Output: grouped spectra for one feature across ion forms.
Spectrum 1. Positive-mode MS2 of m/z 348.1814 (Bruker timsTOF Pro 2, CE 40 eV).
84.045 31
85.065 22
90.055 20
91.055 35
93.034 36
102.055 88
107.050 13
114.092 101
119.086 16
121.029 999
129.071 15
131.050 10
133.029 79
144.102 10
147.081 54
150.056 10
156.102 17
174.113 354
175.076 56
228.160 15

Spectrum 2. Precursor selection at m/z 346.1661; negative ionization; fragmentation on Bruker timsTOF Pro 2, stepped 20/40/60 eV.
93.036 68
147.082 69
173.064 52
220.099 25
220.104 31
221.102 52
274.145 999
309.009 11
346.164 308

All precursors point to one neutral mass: 347.1741 from 348.1814 as [M+H]+, 347.1734 from 346.1661 as [M-H]-.
Provide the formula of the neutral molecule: C19H25NO5
Q: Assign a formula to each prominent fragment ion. from the [M+H]+ precursor, 174.113 C8H16NO3+; 133.029 C8H5O2+; 121.029 C7H5O2+; 114.092 C6H12NO+; 102.055 C4H8NO2+
Give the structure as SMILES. O=C(O)CCN(C(=O)c1ccccc1OCC1CC1)C1CCOCC1
Library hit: 3-{1-[2-(cyclopropylmethoxy)phenyl]-N-(oxan-4-yl)formamido}propanoic acid
